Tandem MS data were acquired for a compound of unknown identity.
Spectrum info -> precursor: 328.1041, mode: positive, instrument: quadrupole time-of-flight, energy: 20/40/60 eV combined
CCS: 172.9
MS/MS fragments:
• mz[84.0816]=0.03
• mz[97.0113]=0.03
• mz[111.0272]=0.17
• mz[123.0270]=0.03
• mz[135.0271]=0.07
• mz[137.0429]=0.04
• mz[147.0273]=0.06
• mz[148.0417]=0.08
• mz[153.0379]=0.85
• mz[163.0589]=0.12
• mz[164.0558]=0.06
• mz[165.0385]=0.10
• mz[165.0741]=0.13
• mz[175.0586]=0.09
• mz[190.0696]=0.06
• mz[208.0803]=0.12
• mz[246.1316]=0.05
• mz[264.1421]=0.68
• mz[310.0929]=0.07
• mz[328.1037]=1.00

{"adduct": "[M+H]+", "formula": "C15H21NO3S2", "groups": "sulfonamide, piperidine, thiophene", "smiles": "CC1(S(=O)(=O)N2CCC3(CC2)OCCc2ccsc23)CC1"}
